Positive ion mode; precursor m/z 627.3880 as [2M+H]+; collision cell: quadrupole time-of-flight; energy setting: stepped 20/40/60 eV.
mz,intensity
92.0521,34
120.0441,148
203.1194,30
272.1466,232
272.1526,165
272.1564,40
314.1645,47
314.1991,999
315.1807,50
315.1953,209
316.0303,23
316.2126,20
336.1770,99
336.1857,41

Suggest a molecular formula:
C17H23N5O
Enter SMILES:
O=C(c1cccnc1C)N1CCCC(c2nncn2C(C)C)C1
Compound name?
2-methyl-3-{3-[4-(propan-2-yl)-4H-1,2,4-triazol-3-yl]piperidine-1-carbonyl}pyridine
